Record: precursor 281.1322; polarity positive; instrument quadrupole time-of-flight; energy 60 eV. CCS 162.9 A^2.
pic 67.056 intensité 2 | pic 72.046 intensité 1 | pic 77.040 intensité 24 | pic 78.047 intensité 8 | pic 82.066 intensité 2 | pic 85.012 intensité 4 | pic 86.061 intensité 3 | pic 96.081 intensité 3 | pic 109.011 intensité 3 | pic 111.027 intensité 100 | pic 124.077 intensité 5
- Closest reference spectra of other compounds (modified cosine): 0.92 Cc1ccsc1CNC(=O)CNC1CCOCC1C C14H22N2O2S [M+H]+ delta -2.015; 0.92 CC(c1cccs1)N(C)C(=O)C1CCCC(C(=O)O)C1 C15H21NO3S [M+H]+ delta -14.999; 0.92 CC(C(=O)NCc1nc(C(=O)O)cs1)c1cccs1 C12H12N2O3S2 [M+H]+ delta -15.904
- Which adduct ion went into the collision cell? [M+H]+
- Monoisotopic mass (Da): 280.1245
- Which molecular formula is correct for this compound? C14H20N2O2S
- Assigned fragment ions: 124.077 C7H10NO+; 111.027 C6H7S+; 85.012 C4H5S+; 78.047 C6H6+; 77.040 C6H5+
- Ring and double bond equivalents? 6
- Molecular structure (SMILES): CC(NC(=O)N1CCOCC1C1CC1)c1cccs1
